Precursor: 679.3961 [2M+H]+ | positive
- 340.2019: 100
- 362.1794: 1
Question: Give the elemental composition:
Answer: C20H25N3O2
Question: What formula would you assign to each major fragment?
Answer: 340.2019 C20H26N3O2+
Question: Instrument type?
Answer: Bruker timsTOF Pro 2
Question: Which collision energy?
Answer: 40 eV
Question: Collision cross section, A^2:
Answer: 257.7
